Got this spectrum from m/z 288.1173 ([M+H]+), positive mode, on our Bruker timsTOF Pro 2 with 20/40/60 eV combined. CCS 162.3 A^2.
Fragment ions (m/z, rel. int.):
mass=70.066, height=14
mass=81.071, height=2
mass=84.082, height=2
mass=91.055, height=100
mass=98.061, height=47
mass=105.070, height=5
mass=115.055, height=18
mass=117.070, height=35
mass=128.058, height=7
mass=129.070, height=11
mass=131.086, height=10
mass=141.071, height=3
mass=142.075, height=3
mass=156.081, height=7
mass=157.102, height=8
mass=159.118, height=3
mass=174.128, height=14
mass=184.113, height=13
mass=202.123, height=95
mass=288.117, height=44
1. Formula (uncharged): C15H17N3OS
2. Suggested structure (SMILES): O=C(c1cnns1)N1CCCC1CCc1ccccc1
